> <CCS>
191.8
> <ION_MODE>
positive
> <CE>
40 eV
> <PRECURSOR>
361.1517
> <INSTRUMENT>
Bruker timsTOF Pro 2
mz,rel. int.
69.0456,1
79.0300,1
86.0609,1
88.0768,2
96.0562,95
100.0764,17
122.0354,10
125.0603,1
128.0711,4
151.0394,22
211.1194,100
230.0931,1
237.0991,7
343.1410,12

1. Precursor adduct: [M+H]+
2. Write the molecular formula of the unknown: C17H20N4O5
3. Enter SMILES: c1cc(C(=O)Nc2ccn(CC(=O)N3CCOCC3)n2)c(O)cc1OC
